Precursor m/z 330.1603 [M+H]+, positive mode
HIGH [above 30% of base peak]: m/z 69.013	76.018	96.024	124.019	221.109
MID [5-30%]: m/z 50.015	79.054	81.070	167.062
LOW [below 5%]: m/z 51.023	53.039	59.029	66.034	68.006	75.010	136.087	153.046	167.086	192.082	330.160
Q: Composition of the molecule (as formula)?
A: C18H20FN3O2
Q: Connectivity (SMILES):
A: Cc1cccc(OCC2CCCN(C(=O)c3ccncc3F)C2)n1
Q: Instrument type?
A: Orbitrap ID-X, MSn scans merged into one pseudo-MS2
Q: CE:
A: merged NCE 20/30/40/60
